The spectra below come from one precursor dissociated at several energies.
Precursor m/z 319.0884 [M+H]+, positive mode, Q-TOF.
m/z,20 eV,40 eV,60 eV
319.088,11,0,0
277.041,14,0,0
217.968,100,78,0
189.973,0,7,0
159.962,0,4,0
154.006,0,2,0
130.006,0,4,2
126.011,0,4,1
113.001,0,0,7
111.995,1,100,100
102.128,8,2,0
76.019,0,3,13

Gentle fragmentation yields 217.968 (C7H5ClNO3S+) as the main ion, while stronger fragmentation makes 111.995 (C5H3ClN+) the main ion.
So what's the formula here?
C13H19ClN2O3S
Which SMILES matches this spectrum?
CC(C)N(C(=O)CS(=O)(=O)c1ncccc1Cl)C(C)C
